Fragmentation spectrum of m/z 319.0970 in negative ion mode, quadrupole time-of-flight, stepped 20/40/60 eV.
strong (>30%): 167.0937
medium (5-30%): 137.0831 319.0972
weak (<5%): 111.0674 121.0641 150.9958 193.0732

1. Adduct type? [M-H]-
2. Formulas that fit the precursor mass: C15H17ClN4O2 (+0.9 ppm), C11H18FN4O4P (-2.2 ppm), C14H25O2PS2 (+2.9 ppm), C13H13FN6O3 (+3.0 ppm), C15H19F3O2S (-4.7 ppm); 72 CHNOPSFCl formulas within 10 ppm
3. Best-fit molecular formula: C15H17ClN4O2
4. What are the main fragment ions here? 167.0937 C7H11N4O-; 137.0831 C6H9N4-; 121.0641 C8H9O-
5. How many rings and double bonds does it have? 9
6. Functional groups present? amide; benzene ring; aryl chloride
7. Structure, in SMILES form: O=C(Cc1ccc(Cl)cc1)NCc1nnc(C2CCCO2)[nH]1
